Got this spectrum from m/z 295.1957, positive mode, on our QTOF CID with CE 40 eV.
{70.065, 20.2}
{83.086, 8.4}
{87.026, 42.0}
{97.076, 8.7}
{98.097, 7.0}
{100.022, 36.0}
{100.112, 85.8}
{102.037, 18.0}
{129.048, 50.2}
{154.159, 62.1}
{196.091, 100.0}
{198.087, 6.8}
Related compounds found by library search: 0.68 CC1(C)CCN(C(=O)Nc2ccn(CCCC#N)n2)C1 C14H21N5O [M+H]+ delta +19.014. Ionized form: [M+H]+. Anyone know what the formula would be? C15H26N4S. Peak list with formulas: 196.091 C9H14N3S+; 154.159 C10H20N+; 100.112 C6H14N+; 97.076 C5H9N2+; 70.065 C4H8N+. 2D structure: CC1CCCN(C(C)(C)CNc2nc(C3CC3)ns2)C1.
